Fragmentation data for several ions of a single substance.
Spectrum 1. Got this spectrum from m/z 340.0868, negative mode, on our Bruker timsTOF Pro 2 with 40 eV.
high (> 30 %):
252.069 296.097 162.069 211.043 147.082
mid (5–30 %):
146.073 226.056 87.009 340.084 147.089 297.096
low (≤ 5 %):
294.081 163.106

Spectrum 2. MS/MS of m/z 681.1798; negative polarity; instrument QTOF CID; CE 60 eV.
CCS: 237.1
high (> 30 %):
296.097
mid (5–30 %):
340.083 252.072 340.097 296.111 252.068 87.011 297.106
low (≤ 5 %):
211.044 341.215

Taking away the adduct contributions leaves 341.0941 from 340.0868 as [M-H]-, 341.0935 from 681.1798 as [2M-H]-.
Elemental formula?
C15H19NO6S
Fragment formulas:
from the [M-H]- precursor, 296.097 C14H18NO4S-; 252.069 C12H14NO3S-; 211.043 C10H11O3S-; 147.082 C10H11O-; 146.073 C10H10O-
Structural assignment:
CC1(C)Cc2cccc(S(=O)(=O)N3CCOC(C(=O)O)C3)c2O1
